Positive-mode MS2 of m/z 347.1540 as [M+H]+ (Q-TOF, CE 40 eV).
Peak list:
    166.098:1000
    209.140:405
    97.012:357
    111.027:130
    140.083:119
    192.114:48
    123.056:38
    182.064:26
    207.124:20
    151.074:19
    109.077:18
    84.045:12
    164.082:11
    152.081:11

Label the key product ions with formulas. 209.140 C10H17N4O+, 166.098 C8H12N3O+, 140.083 C6H10N3O+, 111.027 C6H7S+, 97.012 C5H5S+. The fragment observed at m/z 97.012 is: C5H5S+. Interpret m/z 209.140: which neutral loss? C7H6OS. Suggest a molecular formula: C17H22N4O2S. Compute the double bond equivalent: 9. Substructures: amide; methoxy; aniline nitrogen; piperazine; thiophene; pyrimidine. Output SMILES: COc1cc(C)nc(N2CCN(C(=O)CCc3ccsc3)CC2)n1.
